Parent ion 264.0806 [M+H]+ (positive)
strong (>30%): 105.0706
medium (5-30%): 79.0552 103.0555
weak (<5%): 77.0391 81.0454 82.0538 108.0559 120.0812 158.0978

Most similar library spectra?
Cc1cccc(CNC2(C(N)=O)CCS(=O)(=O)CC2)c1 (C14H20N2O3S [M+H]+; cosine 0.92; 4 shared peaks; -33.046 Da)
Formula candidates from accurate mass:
C8H16ClF2NO4 (-1.0 ppm), C7H16F3N3S2 (-1.7 ppm), C12H13N3O2S (+1.8 ppm), C14H14ClNO2 (+7.7 ppm), C8H13N3O7 (-7.7 ppm); 29 CHNOPSFCl formulas within 10 ppm
Give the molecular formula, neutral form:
C12H13N3O2S
Annotated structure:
Cc1cccc(CS(=O)(=O)Nc2cnccn2)c1
MS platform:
Bruker timsTOF Pro 2
Which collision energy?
40 eV
